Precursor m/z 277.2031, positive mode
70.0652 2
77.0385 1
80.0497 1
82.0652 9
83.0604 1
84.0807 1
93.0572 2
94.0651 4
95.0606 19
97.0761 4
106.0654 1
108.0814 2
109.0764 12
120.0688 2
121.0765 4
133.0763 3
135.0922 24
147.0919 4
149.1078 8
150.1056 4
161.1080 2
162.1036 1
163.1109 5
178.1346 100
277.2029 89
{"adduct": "[M+H]+", "candidate_formulas": "C12H25FN4O2 (-1.2 ppm), C15H24N4O (+2.9 ppm), C15H32S2 (+4.6 ppm); 8 CHNOPSFCl formulas within 10 ppm", "formula": "C15H24N4O", "fragments": "178.1346 C10H16N3+, 149.1078 C9H13N2+, 135.0922 C8H11N2+, 109.0764 C6H9N2+, 97.0761 C5H9N2+, 95.0606 C5H7N2+, 94.0651 C6H8N+, 82.0652 C5H8N+", "smiles": "Cc1cc(C2CCCN(CC(=O)NCC3CC3)C2)n[nH]1", "instrument": "Bruker timsTOF Pro 2", "collision_energy": "20/40/60 eV combined", "ccs": "170.7"}
